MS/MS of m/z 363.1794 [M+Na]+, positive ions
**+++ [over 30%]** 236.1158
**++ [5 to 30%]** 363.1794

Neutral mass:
340.1899
Based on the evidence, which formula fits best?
C19H24N4O2
What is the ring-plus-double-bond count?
10
Structure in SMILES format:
O=C(NCC1CCCO1)N1CCC(c2ccc3cccnc3n2)CC1
What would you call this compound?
4-(1,8-naphthyridin-2-yl)-N-[(oxolan-2-yl)methyl]piperidine-1-carboxamide
Instrument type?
Orbitrap ID-X
Collision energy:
NCE 45
